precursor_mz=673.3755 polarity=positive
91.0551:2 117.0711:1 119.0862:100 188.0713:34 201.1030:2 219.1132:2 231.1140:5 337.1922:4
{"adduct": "[2M+H]+", "neutral_mass": "336.1838", "formula": "C21H24N2O2", "diagnostic_ions": "91.0551 = benzyl/tropylium", "groups": "amide; benzene ring", "smiles": "Cc1cccc(C)c1CN(C)C(=O)c1cccc(NC(=O)C2CC2)c1", "name": "3-cyclopropaneamido-N-[(2,6-dimethylphenyl)methyl]-N-methylbenzamide", "instrument": "Bruker timsTOF Pro 2", "collision_energy": "60 eV", "ccs": "261.2"}
